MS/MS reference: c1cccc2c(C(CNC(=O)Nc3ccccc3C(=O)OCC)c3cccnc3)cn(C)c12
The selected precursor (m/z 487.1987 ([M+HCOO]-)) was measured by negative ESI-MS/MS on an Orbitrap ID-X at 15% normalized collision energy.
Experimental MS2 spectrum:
161.0348;100
395.1506;51 <C24H19N4O2->
44.9977;32 <CHO2->
441.1926;17 <C26H25N4O3->
